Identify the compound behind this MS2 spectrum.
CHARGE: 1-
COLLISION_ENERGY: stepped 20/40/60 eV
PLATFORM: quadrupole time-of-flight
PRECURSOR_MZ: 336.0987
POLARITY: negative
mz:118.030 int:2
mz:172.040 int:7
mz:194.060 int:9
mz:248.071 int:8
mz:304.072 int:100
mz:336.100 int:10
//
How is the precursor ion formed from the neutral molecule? [M-H]-
Neutral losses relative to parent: CH4O (methanol) to 304.072
MolecularFormula: C18H15N3O4
Putative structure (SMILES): COC(=O)c1n[nH]cc1NC(=O)c1ccc(Oc2ccccc2)cc1
